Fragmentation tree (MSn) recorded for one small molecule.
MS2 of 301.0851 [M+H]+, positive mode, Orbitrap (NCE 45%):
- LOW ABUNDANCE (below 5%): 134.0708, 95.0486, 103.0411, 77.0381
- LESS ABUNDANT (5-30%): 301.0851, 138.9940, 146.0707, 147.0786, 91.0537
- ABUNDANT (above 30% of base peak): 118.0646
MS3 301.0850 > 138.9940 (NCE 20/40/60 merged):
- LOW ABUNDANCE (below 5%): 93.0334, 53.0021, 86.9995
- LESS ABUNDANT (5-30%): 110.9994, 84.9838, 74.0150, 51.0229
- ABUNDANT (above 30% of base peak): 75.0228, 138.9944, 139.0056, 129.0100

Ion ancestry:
C15H14ClN4O+ -(C8H10N4)-> C7H4ClO+
formula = C15H13ClN4O
name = 3-CHLORO-N-[(1-METHYL-1H-1,2,3-BENZOTRIAZOL-5-YL)METHYL]BENZAMIDE
smiles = Cn1nnc2cc(CNC(=O)c3cccc(Cl)c3)ccc21
